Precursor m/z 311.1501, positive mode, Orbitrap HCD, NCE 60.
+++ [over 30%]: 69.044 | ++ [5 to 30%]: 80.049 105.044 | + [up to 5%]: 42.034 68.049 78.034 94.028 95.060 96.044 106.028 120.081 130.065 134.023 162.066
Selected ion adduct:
[M+H]+
Interpreted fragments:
130.065 C9H8N+, 106.028 C6H4NO+, 105.044 C6H5N2+, 80.049 C5H6N+, 69.044 C3H5N2+
Based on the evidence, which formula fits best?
C17H18N4O2
Moieties:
amide, benzene ring
Translate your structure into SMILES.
CCc1ccccc1NC(=O)c1cccn1Cc1noc(C)n1
